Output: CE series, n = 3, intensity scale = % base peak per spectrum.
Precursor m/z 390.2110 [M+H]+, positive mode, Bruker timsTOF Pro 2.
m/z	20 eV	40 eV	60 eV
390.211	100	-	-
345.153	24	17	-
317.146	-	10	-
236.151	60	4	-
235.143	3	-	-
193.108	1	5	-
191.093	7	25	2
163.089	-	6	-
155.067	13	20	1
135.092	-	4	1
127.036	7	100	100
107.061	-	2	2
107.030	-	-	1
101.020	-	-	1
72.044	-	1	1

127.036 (C7H5F2+) becomes the base peak at high energy, while 390.211 (C20H26F2N5O+) holds that role at low energy.
Fragments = 345.153 C18H19F2N4O+; 236.151 C11H18N5O+; 191.093 C9H11N4O+; 155.067 C9H9F2+; 127.036 C7H5F2+
Formula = C20H25F2N5O
Smiles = C1CN(c2ccc(C(=O)N(C)C)nn2)CCN1C(CC)c1ccc(F)cc1F
Name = 6-{4-[1-(2,4-difluorophenyl)propyl]piperazin-1-yl}-N,N-dimethylpyridazine-3-carboxamide
